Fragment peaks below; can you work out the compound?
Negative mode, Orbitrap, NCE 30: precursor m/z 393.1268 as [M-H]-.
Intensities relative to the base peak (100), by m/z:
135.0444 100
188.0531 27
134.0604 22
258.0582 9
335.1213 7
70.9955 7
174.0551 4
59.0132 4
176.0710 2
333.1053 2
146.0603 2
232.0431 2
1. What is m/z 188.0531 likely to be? C11H10NS-
2. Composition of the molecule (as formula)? C22H22N2O3S
3. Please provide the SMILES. CC(=O)c1ccc(OCC(=O)NCc2sc(-c3ccccc3C)nc2C)cc1
